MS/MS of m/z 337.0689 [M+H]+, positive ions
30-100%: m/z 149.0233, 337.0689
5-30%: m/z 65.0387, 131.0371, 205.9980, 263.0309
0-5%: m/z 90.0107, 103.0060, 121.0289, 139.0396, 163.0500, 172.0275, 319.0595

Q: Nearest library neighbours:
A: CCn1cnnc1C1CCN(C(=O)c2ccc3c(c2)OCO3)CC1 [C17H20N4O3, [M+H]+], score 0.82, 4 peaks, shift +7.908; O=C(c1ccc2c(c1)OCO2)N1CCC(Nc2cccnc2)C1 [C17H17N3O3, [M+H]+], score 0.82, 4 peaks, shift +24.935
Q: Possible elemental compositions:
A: C8H22ClN4O2PS2 (+1.8 ppm), C13H13N4O5P (-2.2 ppm), C14H13ClN4O4 (-2.7 ppm); 56 CHNOPSFCl formulas within 5 ppm
Q: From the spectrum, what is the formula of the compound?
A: C14H13ClN4O4
Q: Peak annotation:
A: 149.0233 C8H5O3+; 131.0371 C5H8ClN2+; 65.0387 C5H5+
Q: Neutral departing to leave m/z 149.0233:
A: C6H9ClN4O
Q: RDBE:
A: 10
Q: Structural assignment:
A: Cc1nn(C)c(C(=O)NNC(=O)c2ccc3c(c2)OCO3)c1Cl
Q: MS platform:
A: Orbitrap ID-X
Q: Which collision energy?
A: merged NCE 20/30/60
